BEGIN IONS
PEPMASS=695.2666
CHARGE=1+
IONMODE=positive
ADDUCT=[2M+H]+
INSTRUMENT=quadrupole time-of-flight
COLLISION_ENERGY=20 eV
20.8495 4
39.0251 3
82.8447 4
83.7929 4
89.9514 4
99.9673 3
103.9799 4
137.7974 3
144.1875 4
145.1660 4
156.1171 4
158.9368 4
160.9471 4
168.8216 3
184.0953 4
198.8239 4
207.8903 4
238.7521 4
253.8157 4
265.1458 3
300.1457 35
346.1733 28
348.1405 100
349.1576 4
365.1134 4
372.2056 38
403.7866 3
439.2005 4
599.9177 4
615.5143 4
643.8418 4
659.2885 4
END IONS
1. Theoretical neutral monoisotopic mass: 347.1304
2. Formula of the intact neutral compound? C17H21N3O3S
3. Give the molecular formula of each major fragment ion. 103.9799 C2H2NO2S+
4. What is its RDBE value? 9
5. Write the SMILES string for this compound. C=CC(C)(C)c1nnc(-c2cccc(S(=O)(=O)N3CCCC3)c2)o1
6. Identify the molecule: 2-(2-methylbut-3-en-2-yl)-5-[3-(pyrrolidine-1-sulfonyl)phenyl]-1,3,4-oxadiazole
